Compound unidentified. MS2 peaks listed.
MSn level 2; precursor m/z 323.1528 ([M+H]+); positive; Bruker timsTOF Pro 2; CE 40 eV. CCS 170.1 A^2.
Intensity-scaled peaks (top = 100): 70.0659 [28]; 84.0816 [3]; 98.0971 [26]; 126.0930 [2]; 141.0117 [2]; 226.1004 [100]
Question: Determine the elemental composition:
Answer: C17H23ClN2O2
Question: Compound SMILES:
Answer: O=C(C1CCCN1)N1CCCC(COc2ccccc2Cl)C1
Question: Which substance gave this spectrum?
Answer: 3-[(2-chlorophenoxy)methyl]-1-(pyrrolidine-2-carbonyl)piperidine
